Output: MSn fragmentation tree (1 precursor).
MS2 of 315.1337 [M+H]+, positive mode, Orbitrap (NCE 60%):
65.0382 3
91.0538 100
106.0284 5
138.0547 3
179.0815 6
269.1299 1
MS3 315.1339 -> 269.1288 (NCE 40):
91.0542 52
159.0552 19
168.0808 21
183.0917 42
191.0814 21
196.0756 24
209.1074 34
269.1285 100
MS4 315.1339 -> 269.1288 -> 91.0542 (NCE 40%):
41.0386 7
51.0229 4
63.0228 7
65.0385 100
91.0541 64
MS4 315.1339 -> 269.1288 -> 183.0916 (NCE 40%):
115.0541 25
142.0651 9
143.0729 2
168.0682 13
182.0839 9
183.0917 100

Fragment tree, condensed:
C17H19N2O4+ -(CH2O2)-> C16H17N2O2+ -(C9H10N2O2)-> C7H7+
Formula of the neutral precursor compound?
C17H18N2O4
Canonical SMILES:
COC(=O)C(=Cc1cnc(C)n1Cc1ccccc1)CC(=O)O
